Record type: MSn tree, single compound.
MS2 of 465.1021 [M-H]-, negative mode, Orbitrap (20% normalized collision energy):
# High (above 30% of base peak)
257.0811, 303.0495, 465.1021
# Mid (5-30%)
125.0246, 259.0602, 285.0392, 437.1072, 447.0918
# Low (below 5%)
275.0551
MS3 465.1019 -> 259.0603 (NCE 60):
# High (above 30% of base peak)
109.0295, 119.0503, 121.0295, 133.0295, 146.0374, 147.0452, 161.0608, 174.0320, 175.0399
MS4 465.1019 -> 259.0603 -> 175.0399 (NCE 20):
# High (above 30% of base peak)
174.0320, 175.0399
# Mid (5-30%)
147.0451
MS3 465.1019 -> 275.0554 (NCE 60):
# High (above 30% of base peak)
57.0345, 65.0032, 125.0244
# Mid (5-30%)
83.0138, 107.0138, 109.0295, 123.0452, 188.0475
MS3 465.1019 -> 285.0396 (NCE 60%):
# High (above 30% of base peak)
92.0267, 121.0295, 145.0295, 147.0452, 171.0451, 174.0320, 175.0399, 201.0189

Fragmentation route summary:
C21H21O12- -(C7H10O7)-> C14H11O5- -(C4H4O2)-> C10H7O3-
C21H21O12- -(C7H10O6)-> C14H11O6-
C21H21O12- -(C6H12O6)-> C15H9O6-
FORMULA	C21H22O12
CLASS	Phenylpropanoids and polyketides > Flavonoids > Flavonoid glycosides
SMILES	O=C1c2c(O)cc(O)cc2OC(c2ccc(O)c(OC3OC(CO)C(O)C(O)C3O)c2)C1O
